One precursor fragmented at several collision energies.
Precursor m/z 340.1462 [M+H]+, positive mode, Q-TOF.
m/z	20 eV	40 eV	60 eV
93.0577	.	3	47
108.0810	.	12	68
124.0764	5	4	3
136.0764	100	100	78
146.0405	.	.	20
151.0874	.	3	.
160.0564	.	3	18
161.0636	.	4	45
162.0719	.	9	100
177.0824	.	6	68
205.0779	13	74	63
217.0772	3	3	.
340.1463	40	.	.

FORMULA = C19H18FN3O2
SMILES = Cc1cc(C(=O)NCc2c(C)cc(C)[nH]c2=O)c2ccc(F)cc2n1
